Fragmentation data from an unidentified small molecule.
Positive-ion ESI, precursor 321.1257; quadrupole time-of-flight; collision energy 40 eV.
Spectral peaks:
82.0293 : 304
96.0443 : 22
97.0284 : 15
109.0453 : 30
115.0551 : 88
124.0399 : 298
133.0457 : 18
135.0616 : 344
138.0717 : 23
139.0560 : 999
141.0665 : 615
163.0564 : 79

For [M+H]+ the neutral molecule weighs 321.1257 - 1.0073 = 320.1184.
58 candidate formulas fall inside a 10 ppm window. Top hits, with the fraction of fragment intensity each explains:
C10H21N6O2PS 0.0 ppm, 99%
C13H18F2N2O5 +0.1 ppm, 100%
C9H17FN8O2S +1.6 ppm, 100%
C16H17FN2O4 +3.7 ppm, 100%
C14H14F2N6O -4.0 ppm, 100%
C16H17FN2O4 and C13H18F2N2O5 explain the fragments about equally well. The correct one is C16H17FN2O4 (+3.7 ppm, RDBE 9).
Interpretation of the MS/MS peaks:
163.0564 C10H8FO+, loss of C6H10N2O3
139.0560 C8H8FO+, loss of C8H10N2O3
135.0616 C9H8F+, loss of C7H10N2O4
82.0293 C4H4NO+, loss of C12H14FNO3
Assigned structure Cc1noc(C)c1C(=O)NC(C)(CC(=O)O)c1cccc(F)c1; molecular formula C16H17FN2O4.
